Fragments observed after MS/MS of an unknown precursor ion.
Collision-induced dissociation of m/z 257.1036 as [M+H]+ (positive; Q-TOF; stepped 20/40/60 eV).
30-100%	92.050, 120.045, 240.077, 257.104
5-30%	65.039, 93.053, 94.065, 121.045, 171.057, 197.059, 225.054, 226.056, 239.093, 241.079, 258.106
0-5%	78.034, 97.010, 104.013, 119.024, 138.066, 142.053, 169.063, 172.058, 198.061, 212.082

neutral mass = 256.0960
precursor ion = C13H13N4O2+
fragments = 240.077 C13H10N3O2+; 239.093 C13H11N4O+; 225.054 C12H7N3O2+; 212.082 C12H10N3O+; 120.045 C7H6NO+; 104.013 C6H2NO+; 94.065 C6H8N+; 92.050 C6H6N+
neutral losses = H3N (ammonia) to 240.077, H2O (water) to 239.093, CH3NO (formamide (or NH3 + CO)) to 212.082
formula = C13H12N4O2
rdbe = 10
groups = amide, pyridine
name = N-(6-carbamoylpyridin-2-yl)-2-methylpyridine-3-carboxamide
smiles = Cc1ncccc1C(=O)Nc1cccc(C(N)=O)n1
